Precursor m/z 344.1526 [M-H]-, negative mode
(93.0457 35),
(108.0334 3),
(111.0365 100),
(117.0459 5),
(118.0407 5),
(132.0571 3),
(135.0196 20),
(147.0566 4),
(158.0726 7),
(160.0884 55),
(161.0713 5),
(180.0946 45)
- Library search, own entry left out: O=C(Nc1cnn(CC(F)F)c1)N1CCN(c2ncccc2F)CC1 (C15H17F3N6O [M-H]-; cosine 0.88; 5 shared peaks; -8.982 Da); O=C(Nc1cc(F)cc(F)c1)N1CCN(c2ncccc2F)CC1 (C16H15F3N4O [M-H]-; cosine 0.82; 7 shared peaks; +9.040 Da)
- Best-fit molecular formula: C17H20FN5O2
- Assign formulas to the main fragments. 180.0946 C9H11FN3-, 160.0884 C9H10N3-, 135.0196 C6H3N2O2-, 111.0365 C5H4FN2-, 93.0457 C5H5N2-
- Structural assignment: C1CN(c2ncccc2F)CCN1C(=O)Nc1ccc(OCC)nc1
- Which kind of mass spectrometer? Bruker timsTOF Pro 2
- Energy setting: 40 eV
- CCS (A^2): 191.3
